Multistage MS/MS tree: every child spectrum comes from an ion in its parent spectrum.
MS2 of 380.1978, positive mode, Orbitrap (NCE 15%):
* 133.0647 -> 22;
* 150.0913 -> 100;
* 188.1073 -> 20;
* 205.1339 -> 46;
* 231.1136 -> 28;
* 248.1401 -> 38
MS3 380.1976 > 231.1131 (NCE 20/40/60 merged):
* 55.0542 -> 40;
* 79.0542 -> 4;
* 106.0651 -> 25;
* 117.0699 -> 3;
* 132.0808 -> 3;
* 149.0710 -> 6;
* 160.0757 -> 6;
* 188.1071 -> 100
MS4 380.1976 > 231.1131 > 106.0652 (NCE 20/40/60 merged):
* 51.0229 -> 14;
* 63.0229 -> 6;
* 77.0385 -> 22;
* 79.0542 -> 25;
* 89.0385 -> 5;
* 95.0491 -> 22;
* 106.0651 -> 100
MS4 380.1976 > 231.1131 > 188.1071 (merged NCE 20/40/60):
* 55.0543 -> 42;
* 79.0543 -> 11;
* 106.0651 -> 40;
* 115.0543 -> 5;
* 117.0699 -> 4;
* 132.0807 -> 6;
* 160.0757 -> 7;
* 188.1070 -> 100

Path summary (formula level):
C22H26N3O3+ -(C9H11NO)-> C13H15N2O2+ -(C6H7NO2)-> C7H8N+
C22H26N3O3+ -(C9H11NO)-> C13H15N2O2+ -(CHNO)-> C12H14NO+
adduct	[M+H]+
formula	C22H25N3O3
smiles	O=C(NCc1cccc(NC(=O)C2CCC2)c1)NC1c2ccccc2CC1O
